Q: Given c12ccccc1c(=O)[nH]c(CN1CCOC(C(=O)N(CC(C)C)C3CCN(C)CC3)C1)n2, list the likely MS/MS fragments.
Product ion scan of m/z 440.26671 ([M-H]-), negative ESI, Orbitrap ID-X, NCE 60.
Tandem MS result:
mass_to_charge = [200.08279,159.05621,158.04800]
RelativeIntensity = [0.602,0.480,1.000]
